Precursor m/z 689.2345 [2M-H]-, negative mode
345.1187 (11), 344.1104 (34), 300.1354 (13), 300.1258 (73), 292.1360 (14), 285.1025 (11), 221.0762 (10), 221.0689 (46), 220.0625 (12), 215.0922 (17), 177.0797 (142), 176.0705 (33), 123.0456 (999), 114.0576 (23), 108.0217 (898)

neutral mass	345.1212
formula	C18H19NO6
rdbe	10
smiles	C1CC(C(=O)O)N(C(=O)c2ccc(COc3ccccc3OC)o2)C1
instrument	Bruker timsTOF Pro 2
collision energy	60 eV
ccs	247.8
